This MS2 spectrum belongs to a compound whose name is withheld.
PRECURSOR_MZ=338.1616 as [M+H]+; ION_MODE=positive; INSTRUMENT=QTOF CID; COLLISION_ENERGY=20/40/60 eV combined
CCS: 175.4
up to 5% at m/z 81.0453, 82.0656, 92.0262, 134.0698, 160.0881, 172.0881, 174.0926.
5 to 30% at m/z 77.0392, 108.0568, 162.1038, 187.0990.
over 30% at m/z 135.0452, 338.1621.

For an [M+H]+ ion, the uncharged species has mass 338.1616 - 1.0073 = 337.1543 Da.
Formula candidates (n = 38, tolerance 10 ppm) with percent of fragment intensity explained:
C18H19N5O2 +1.3 ppm, 100%
C15H20FN5O3 -2.1 ppm, 100%
C16H24N3O3P -3.6 ppm, 100%
C13H20ClN9 +3.9 ppm, 100%
While C18H19N5O2 and C13H20ClN9 explain an equal share of the peaks, the assignment goes to C18H19N5O2 (+1.3 ppm, RDBE 12).
Top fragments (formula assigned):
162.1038 C9H12N3+, loss of C9H8N2O2
108.0568 C5H6N3+, loss of C13H14N2O2
92.0262 C4H2N3+, loss of C14H18N2O2
81.0453 C4H5N2+, loss of C14H15N3O2
77.0392 C6H5+, loss of C12H15N5O2; phenyl
Structural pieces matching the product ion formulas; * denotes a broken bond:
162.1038 *C1CCN(c2cnccn2)CC1
92.0262 *N(*)c1cnccn1
81.0453 *c1cnccn1
77.0392 *c1ccccc1*
We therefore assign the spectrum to O(C)c1ccccc1-c1nc(C2CCN(c3cnccn3)CC2)no1, a compound of formula C18H19N5O2.
